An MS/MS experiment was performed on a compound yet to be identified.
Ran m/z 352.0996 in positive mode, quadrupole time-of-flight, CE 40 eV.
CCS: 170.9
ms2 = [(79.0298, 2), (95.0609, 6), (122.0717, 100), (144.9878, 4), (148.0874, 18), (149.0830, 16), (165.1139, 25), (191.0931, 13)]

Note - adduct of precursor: [M+H]+. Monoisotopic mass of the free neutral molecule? 351.0921. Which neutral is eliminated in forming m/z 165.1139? C7H6ClNOS. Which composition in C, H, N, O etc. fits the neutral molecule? C15H18ClN5OS. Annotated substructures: aniline nitrogen; urea; piperazine; thiophene; aryl chloride. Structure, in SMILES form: N(CCc1ccc(Cl)s1)C(=O)N1CCN(c2cnccn2)CC1.
